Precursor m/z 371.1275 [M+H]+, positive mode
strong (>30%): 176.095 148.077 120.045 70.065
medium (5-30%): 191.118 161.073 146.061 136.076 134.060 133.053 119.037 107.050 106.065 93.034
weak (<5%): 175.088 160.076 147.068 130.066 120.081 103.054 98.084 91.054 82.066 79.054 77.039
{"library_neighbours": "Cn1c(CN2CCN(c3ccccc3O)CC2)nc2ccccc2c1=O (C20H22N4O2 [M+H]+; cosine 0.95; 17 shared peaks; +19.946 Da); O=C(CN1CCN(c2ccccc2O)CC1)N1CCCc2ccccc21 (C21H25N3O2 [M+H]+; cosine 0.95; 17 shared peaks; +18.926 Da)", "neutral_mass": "370.1197", "formula": "C19H19ClN4O2", "fragments": "191.118 C11H15N2O+, 148.077 C9H10NO+, 134.060 C8H8NO+, 120.045 C7H6NO+, 107.050 C7H7O+, 106.065 C7H8N+, 93.034 C6H5O+, 70.065 C4H8N+", "smiles": "c1cccc(N2CCN(Cc3nc4cc(Cl)ccc4c(=O)[nH]3)CC2)c1O", "instrument": "Bruker timsTOF Pro 2", "collision_energy": "60 eV", "ccs": "191.4"}
